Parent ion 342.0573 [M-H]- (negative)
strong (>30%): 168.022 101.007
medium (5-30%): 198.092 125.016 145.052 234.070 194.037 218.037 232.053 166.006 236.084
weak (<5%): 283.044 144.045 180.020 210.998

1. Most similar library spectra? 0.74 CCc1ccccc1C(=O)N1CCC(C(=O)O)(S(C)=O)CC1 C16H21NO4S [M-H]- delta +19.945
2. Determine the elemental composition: C15H18ClNO4S
3. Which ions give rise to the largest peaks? 234.070 C13H13ClNO-, 198.092 C13H12NO-, 168.022 C8H7ClNO-, 125.016 C7H6Cl-, 101.007 C4H5OS-
4. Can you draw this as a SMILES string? Cc1cc(Cl)ccc1C(=O)N1CCC(C(=O)O)(S(C)=O)CC1
5. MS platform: Bruker timsTOF Pro 2
6. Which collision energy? 40 eV
7. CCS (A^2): 179.9
